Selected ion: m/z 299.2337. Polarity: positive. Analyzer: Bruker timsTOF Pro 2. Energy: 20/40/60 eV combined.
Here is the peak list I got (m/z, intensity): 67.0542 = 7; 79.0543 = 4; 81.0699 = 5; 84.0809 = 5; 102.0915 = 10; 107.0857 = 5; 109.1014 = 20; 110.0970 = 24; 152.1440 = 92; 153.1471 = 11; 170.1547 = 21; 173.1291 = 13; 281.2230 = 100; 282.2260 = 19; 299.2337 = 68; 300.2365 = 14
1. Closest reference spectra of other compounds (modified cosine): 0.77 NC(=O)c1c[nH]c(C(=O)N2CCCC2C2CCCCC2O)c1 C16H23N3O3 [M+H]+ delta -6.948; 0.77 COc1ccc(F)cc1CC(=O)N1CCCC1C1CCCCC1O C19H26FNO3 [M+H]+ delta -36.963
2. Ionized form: [M+H]+
3. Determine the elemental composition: C16H30N2O3
4. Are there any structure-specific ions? 84.0809 = tetrahydropyridinium (piperidine type)
5. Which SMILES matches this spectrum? CC1CCC(O)(CN(C)CC(=O)N2CCC(O)CC2)CC1
6. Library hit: 2-{[(1-hydroxy-4-methylcyclohexyl)methyl](methyl)amino}-1-(4-hydroxypiperidin-1-yl)ethan-1-one
